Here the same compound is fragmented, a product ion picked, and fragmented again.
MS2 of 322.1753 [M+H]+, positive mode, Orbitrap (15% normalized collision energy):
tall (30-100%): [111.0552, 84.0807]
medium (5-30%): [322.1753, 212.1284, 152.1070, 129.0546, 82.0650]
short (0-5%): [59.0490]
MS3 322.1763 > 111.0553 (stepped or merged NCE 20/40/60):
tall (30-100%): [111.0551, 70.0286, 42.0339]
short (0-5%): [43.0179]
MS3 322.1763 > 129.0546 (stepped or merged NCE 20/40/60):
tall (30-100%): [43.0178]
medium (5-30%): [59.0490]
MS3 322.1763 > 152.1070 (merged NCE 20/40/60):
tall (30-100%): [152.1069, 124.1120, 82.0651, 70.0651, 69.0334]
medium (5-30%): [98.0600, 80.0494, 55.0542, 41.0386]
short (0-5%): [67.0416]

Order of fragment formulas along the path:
C16H24N3O4+ -(C11H17NO3)-> C5H7N2O+
C16H24N3O4+ -(C10H15N3O)-> C6H9O3+
C16H24N3O4+ -(C7H10N2O3)-> C9H14NO+
Formula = C16H23N3O4
Smiles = CC(=O)OC(C)(C)C(=O)N1CCC(Oc2ccnc(C)n2)CC1
